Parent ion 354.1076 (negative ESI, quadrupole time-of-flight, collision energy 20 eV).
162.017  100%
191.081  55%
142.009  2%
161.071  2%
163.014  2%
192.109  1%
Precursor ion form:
[M-H]-
Theoretical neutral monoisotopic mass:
355.1144
Which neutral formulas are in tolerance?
C16H16F3N3O3 (+1.4 ppm), C15H21ClF3NO3 (-3.7 ppm), C11H22F4NO5P (-6.5 ppm), C15H18FN3O6 (-8.7 ppm), C12H21NO11 (+9.6 ppm); 87 CHNOPSFCl formulas within 10 ppm
Identify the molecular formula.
C16H16F3N3O3
Total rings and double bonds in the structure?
9
Putative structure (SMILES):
CC(C)(COc1ccc(C(F)(F)F)cn1)NC(=O)c1ccc(O)nc1
